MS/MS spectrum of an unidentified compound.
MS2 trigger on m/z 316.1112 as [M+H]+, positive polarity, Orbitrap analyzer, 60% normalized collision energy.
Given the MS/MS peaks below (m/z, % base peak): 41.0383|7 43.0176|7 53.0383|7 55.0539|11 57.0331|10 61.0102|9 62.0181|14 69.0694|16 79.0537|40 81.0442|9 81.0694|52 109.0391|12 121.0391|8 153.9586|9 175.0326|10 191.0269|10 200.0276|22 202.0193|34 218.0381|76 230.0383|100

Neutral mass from [M+H]+: 316.1112 - 1.0073 = 315.1039 Da.
Mass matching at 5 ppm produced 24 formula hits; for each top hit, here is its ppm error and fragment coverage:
C16H17N3O2S -0.7 ppm, 98%
C10H16F3N3O5 -0.9 ppm, 89%
C9H14FN9OS +4.2 ppm, 98%
Tied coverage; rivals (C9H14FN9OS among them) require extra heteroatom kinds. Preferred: C16H17N3O2S, -0.7 ppm, RDBE 10.
Candidate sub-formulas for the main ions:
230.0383 C11H8N3OS+, loss of C5H10O
218.0381 C10H8N3OS+, loss of C6H10O
200.0276 C10H6N3S+, loss of C6H12O2
81.0694 C6H9+, loss of C10H9N3O2S
79.0537 C6H7+, loss of C10H11N3O2S
The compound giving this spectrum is 5-[(oxan-3-yl)methyl]-2-(thiophen-2-yl)-4H,5H-pyrazolo[1,5-a]pyrazin-4-one, C16H17N3O2S, SMILES O=c1c2cc(-c3cccs3)nn2ccn1CC1CCCOC1.
